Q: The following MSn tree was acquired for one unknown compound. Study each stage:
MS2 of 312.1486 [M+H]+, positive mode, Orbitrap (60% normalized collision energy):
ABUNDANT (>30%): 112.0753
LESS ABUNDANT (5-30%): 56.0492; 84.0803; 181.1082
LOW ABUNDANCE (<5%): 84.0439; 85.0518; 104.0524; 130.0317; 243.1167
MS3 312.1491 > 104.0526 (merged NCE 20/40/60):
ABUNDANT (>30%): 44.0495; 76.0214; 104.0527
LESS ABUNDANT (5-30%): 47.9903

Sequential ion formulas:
C13H22N5O2S+ -(C9H12N4O2)-> C4H10NS+
{"formula": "C13H21N5O2S", "smiles": "O=C(C1CN(CCn2nccn2)CCO1)N1CCSCC1"}
